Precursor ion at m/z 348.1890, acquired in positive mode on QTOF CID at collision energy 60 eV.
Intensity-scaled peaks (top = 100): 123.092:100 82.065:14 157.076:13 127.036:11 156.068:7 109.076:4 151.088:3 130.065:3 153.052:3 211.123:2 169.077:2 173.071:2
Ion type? [M+H]+. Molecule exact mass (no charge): 347.1809. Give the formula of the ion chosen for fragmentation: C19H24F2N3O+. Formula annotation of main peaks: 151.088 C8H11N2O+; 127.036 C7H5F2+; 123.092 C7H11N2+; 109.076 C6H9N2+; 82.065 C5H8N+. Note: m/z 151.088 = C8H11N2O+. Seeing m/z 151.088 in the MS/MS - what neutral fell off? C11H13F2N. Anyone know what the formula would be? C19H23F2N3O. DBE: 9. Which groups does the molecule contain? amide; benzene ring; piperidine; pyrazole; aryl fluoride. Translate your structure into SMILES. c1c(F)ccc(F)c1C1CCCN(C(=O)Cc2c(C)nn(C)c2C)C1.
